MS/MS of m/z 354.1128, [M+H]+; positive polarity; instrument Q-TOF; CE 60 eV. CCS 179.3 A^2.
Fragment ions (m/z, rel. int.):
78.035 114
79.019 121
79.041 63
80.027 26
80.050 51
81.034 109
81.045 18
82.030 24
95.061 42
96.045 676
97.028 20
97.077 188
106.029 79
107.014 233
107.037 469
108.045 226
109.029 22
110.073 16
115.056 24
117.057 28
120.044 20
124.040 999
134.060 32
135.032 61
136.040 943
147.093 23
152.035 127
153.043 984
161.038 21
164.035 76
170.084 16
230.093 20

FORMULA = C15H19N3O5S
SMILES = CCCOc1ccc(C(=O)O)cc1NS(=O)(=O)c1c(C)cnn1C
